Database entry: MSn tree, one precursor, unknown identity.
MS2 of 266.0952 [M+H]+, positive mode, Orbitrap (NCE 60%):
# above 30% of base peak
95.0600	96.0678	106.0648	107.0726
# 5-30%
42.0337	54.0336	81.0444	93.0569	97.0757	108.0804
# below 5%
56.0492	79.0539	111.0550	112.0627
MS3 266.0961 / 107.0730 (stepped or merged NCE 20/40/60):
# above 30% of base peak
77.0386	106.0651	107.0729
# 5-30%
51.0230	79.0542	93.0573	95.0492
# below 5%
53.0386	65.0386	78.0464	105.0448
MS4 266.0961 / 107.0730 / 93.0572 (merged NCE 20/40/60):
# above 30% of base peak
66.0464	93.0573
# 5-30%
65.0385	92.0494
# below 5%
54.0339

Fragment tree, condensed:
C12H16N3O2S+, minus C5H7N2O2S gives C7H9N+, minus CH2 gives C6H7N+
- Proposed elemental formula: C12H15N3O2S
- Molecular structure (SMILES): Cc1n[nH]c(C)c1S(=O)(=O)N(C)c1ccccc1
